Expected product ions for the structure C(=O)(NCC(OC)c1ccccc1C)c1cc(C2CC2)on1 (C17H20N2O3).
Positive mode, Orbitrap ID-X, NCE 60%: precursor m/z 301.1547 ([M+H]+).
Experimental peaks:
- Big peaks [above 30% of base peak]: 45.0333 [C2H5O+] 121.0279 [C7H5O2+]
- Mid-size peaks [5-30%]: 46.0648 [C2H8N+] 73.0644 92.0490 [C6H6N+] 128.0501 133.0642 [C9H9O+] 149.0225 156.0449
- Small peaks [below 5%]: 65.0382 82.0647 [C5H8N+] 193.0853 211.0862 [C13H11N2O+]
